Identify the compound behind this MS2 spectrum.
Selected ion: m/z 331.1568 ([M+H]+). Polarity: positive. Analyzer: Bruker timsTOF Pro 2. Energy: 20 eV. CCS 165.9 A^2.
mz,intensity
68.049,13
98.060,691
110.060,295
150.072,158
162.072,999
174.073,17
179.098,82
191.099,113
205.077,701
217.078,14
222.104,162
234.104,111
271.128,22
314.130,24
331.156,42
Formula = C17H19FN4O2
Smiles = Cc1noc(C)c1CNC(=O)NCCc1c[nH]c2cc(F)ccc12
